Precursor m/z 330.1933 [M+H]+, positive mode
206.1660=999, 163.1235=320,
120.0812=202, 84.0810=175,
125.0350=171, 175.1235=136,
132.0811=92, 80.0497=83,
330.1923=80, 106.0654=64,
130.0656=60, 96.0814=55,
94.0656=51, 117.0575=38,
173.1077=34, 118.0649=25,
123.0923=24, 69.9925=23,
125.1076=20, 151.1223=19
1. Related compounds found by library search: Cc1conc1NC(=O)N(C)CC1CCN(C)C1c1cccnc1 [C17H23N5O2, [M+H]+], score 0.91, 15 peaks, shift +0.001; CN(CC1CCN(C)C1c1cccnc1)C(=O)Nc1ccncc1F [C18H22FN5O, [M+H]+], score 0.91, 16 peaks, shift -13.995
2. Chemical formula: C17H23N5O2
3. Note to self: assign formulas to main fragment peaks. 206.1660 C12H20N3+; 163.1235 C10H15N2+; 125.0350 C5H5N2O2+; 120.0812 C8H10N+; 84.0810 C5H10N+
4. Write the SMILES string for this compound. C(C1CCN(C)C1c1cccnc1)N(C)C(=O)Nc1cc(C)on1
5. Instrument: Bruker timsTOF Pro 2
6. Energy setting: 20/40/60 eV combined
7. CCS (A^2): 178.1
